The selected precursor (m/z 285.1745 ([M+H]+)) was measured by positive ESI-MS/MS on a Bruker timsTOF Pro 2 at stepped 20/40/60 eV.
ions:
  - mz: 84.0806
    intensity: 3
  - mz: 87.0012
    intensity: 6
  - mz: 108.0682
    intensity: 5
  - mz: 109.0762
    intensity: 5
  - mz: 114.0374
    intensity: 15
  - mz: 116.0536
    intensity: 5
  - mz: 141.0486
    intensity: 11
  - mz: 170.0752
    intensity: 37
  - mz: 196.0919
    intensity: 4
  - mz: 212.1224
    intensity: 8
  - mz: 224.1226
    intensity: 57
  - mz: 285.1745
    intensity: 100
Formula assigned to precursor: C13H25N4OS+
Name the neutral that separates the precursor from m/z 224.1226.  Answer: C2H7NO
Composition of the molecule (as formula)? C13H24N4OS
Functional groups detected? alcohol, secondary amine, aniline nitrogen, piperidine
Assigned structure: CC(C)(C)c1nsc(N2CCC(NCCO)CC2)n1
